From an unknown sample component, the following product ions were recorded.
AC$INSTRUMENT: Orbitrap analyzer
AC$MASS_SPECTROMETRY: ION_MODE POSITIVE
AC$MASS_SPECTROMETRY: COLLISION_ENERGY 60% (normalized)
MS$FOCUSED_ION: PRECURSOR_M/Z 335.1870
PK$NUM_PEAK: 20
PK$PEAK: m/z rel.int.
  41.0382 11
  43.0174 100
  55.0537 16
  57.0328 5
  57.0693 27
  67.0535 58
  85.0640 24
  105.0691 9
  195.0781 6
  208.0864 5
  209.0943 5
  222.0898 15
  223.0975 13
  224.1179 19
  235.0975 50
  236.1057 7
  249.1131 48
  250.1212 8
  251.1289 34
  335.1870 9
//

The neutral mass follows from [M+H]+ as 335.1870 - 1.0073 = 334.1797 Da.
5 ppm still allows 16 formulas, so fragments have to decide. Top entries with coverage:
C20H22N4O +1.1 ppm, 100%
C10H20F2N10O +2.3 ppm, 95%
C12H26N6O3S +3.0 ppm, 99%
Fragment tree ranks C20H22N4O first (+1.1 ppm, RDBE 12).
Peak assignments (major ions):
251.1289 C15H15N4+, loss of C5H8O
249.1131 C15H13N4+, loss of C5H10O
235.0975 C14H11N4+, loss of C6H12O
224.1179 C14H14N3+, loss of C6H9NO
85.0640 C5H9O+, loss of C15H14N4
67.0535 C5H7+, loss of C15H16N4O
57.0693 C4H9+, loss of C16H14N4O; butyl cation
55.0537 C4H7+, loss of C16H16N4O
43.0174 C2H3O+, loss of C18H20N4
Record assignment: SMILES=CCc1c(C)c(C#N)c2nc3ccccc3n2c1NCC1CCCO1; formula=C20H22N4O
